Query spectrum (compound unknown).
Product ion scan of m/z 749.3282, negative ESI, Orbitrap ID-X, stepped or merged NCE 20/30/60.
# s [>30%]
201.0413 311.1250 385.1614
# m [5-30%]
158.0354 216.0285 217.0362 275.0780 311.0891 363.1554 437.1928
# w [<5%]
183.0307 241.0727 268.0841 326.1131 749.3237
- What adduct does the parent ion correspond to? [M-H]-
- What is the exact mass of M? 750.3350
- Elemental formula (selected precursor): C37H41N12O6-
- Formula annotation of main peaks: 275.0780 C12H11N4O4-, 241.0727 C12H9N4O2-, 201.0413 C9H5N4O2-, 183.0307 C9H3N4O-, 158.0354 C8H4N3O-
- Give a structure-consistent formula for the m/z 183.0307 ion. C9H3N4O-
- Precursor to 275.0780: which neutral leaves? C25H30N8O2
- Formula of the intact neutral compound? C37H42N12O6
- How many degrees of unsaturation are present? 23
- Which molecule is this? STING agonist-3
- In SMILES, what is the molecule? CCn1nc(C)cc1C(=O)Nc1nc2cc(C(N)=O)ccc2n1CC=CCn1c(NC(=O)c2cc(C)nn2CC)nc2cc(C(N)=O)cc(OCCCO)c21
